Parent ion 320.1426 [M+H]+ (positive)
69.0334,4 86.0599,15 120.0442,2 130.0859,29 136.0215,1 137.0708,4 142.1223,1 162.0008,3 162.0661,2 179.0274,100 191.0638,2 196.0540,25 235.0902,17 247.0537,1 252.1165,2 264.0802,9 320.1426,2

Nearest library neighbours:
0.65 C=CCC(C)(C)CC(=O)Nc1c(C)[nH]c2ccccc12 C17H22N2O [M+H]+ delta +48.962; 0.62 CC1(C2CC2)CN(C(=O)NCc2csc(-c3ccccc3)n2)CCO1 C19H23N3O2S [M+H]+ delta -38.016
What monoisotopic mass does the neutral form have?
319.1354
Which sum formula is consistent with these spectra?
C16H21N3O2S
Precursor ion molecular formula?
C16H22N3O2S+
Identify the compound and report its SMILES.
CC(C)(C)NC(=O)c1ccc(NC(=S)NC(=O)C2CC2)cc1
Which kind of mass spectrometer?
Orbitrap ID-X
Energy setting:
NCE 30%
